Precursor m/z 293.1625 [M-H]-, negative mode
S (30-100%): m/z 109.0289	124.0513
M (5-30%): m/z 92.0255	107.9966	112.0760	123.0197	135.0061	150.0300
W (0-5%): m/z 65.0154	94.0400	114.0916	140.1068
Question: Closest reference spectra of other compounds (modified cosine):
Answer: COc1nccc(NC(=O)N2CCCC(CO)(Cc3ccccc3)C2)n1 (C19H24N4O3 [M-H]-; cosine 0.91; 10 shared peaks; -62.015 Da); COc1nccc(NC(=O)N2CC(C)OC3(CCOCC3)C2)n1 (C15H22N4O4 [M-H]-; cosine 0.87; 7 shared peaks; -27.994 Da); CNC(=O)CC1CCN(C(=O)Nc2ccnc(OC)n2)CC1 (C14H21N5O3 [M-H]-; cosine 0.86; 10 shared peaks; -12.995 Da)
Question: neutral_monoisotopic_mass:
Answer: 294.1692
Question: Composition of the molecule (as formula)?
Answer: C14H22N4O3
Question: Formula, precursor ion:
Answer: C14H21N4O3-
Question: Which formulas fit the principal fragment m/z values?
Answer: 150.0300 C6H4N3O2-; 124.0513 C5H6N3O-; 123.0197 C5H3N2O2-; 114.0916 C6H12NO-; 112.0760 C6H10NO-; 109.0289 C6H5O2-; 92.0255 C4H2N3-; 65.0154 C3HN2-
Question: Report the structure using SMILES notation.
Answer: COc1nccc(NC(=O)N2CCC(O)CC(C)(C)C2)n1
Question: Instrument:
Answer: Bruker timsTOF Pro 2
Question: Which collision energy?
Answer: 60 eV
Question: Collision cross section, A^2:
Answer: 173.2
